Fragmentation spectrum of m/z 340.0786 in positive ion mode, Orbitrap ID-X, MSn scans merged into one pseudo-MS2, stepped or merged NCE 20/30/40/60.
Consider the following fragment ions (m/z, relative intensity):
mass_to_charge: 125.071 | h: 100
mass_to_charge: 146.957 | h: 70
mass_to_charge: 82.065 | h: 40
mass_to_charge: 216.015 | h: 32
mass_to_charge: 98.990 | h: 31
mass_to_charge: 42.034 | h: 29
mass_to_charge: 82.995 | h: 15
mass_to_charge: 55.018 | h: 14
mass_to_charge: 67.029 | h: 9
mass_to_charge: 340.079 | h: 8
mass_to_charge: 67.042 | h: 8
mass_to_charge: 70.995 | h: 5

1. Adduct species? [M+H]+
2. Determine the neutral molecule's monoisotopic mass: 339.0711
3. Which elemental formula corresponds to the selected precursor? C14H18N3O3S2+
4. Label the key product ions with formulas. 216.015 C8H10NO2S2+; 146.957 C4H3O2S2+; 125.071 C6H9N2O+; 82.995 C4H3S+; 42.034 C2H4N+
5. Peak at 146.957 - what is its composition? C4H3O2S2+
6. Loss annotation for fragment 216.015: C6H8N2O
7. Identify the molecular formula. C14H17N3O3S2
8. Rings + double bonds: 8
9. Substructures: sulfonamide; pyrrolidine; thiophene; pyrimidine
10. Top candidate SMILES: Cc1cc(C)nc(OC2CCN(S(=O)(=O)c3cccs3)C2)n1
